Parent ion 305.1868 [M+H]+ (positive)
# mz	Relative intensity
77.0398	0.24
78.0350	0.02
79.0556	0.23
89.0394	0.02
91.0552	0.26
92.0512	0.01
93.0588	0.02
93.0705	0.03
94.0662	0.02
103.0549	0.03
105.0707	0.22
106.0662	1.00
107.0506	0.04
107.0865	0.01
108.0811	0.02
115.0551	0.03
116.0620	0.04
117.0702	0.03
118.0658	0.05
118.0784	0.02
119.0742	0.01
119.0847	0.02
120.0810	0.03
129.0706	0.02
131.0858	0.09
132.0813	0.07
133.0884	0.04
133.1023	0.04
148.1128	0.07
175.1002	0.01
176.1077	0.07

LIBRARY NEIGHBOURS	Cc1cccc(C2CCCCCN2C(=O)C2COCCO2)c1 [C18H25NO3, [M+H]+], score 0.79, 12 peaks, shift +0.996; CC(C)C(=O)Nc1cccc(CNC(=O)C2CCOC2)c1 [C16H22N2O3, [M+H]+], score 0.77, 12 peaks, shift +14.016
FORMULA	C17H24N2O3
FRAGMENTS	176.1077 C11H14NO+; 148.1128 C10H14N+; 132.0813 C9H10N+; 118.0658 C8H8N+; 106.0662 C7H8N+; 91.0552 C7H7+; 79.0556 C6H7+; 77.0398 C6H5+
RDBE	7
SMILES	CC(C)C(=O)Nc1cccc(CNC(=O)C2CCOCC2)c1
INSTRUMENT	Bruker timsTOF Pro 2
COLLISION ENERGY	60 eV
CCS	174.0
